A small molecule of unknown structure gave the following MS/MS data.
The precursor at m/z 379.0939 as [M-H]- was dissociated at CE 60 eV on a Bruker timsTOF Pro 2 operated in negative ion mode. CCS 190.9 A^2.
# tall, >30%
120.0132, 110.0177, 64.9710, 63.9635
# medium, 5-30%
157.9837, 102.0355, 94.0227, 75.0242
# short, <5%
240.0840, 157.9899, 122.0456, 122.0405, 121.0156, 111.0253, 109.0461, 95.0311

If [M-H]- is correct, the neutral compound is 379.0939 + 1.0073 = 380.1012 Da.
Mass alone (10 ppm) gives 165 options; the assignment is C18H18F2N2O3S, error +1.5 ppm, RDBE 10.
Main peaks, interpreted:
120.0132 C3H6NO2S-, loss of C15H11F2NO
109.0461 C7H6F-, loss of C11H11FN2O3S
102.0355 C7H4N-, loss of C11H13F2NO3S
94.0227 C6H3F-, loss of C12H14FN2O3S
75.0242 C6H3-, loss of C12H14F2N2O3S
64.9710 HO2S-, loss of C18H16F2N2O
63.9635 O2S-, loss of C18H17F2N2O
The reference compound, c1cc(F)c(S(=O)(=O)N2CCC2)cc1C(=O)NCc1ccc(C)c(F)c1, has the formula C18H18F2N2O3S.
